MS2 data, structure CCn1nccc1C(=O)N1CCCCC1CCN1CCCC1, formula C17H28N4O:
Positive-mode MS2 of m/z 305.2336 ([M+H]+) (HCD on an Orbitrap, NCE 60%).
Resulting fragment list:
84.0808	3
95.0241	12
123.0556	100
206.1301	10
234.1620	7
